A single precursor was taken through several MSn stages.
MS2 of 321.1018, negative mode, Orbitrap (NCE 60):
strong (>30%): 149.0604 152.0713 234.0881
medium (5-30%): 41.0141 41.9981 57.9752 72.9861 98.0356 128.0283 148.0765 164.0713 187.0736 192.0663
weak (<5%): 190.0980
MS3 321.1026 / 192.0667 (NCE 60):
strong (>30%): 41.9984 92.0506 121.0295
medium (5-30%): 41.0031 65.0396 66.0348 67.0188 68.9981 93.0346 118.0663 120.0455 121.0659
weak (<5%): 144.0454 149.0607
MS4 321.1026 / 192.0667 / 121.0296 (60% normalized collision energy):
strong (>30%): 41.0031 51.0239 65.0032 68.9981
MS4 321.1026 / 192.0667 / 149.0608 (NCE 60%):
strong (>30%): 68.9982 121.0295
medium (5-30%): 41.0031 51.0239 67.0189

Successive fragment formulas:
C14H17N4O3S-, minus C4H7N3S gives C10H10NO3-, minus C3H5NO gives C7H5O2-
C14H17N4O3S-, minus C4H7N3S gives C10H10NO3-, minus CHNO gives C9H9O2-
{"adduct": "[M-H]-", "formula": "C14H18N4O3S", "smiles": "n1nc(CC)sc1NC(=O)CN1C(=O)C2CCCCC2C1=O"}
